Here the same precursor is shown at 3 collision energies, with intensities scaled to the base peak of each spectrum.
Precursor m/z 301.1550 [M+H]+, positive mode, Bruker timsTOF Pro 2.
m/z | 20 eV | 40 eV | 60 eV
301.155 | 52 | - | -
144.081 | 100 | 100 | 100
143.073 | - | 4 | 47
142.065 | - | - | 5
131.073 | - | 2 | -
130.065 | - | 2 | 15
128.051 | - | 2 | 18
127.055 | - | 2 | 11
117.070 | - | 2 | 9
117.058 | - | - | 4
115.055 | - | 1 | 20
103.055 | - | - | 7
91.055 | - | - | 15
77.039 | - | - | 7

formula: C17H20N2O3
smiles: Cc1cn(CC(=O)N2CCCC(C(=O)O)C2)c2ccccc12
